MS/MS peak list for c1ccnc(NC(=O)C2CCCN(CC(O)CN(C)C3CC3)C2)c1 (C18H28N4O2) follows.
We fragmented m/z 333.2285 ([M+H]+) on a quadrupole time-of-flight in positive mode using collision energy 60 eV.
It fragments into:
dominant [> 30 %]: [78.035 [C5H4N+] / 84.081 [C5H10N+] / 86.097 [C5H12N+] / 96.081 [C6H10N+] / 107.061 [C6H7N2+] / 124.077 [C7H10NO+] / 161.072 [C9H9N2O+]]
intermediate [5–30 %]: [94.066 [C6H8N+] / 95.061 [C5H7N2+] / 98.097 [C6H12N+] / 121.041 [C6H5N2O+] / 133.076 [C8H9N2+]]
